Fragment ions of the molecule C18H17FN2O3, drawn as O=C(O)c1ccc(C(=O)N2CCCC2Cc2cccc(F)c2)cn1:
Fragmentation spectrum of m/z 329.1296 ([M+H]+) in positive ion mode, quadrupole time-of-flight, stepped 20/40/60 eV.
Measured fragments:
**small peaks (0-5%)** 133.046 [C9H6F+]; 178.104 [C11H13FN+]
**mid-size peaks (5-30%)** 105.022; 109.046 [C7H6F+]; 135.061 [C9H8F+]; 146.051; 146.085; 159.062 [C11H8F+]; 185.065; 188.088 [C12H11FN+]; 283.125 [C17H16FN2O+]
**big peaks (30-100%)** 186.072 [C12H9FN+]; 206.099 [C12H13FNO+]; 214.067; 311.120 [C18H16FN2O2+]; 329.131 [C18H18FN2O3+]
